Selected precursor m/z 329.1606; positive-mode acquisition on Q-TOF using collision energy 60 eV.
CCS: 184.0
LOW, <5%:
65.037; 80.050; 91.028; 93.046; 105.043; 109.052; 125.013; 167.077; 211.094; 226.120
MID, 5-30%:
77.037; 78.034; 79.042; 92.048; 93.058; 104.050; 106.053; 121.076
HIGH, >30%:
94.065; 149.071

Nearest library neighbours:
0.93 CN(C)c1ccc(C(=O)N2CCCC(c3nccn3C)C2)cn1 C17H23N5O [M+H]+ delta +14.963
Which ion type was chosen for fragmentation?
[M+H]+
Neutral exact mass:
328.1535
Possible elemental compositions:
C17H20N4O3 (-0.7 ppm), C13H28O7S (-6.9 ppm), C17H25FO3S (+7.6 ppm), C12H26FN2O5P (-9.2 ppm); 43 CHNOPSFCl formulas within 10 ppm
Anyone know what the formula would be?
C17H20N4O3
Major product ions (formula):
149.071 C8H9N2O+, 121.076 C7H9N2+, 106.053 C6H6N2+, 104.050 C7H6N+, 94.065 C6H8N+, 93.058 C6H7N+, 92.048 C6H6N+, 79.042 C5H5N+
Which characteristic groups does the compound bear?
amide; methoxy; benzene ring; pyridine
Enter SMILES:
COc1ccc(NC(C)=O)c(NC(=O)c2ccc(N(C)C)nc2)c1
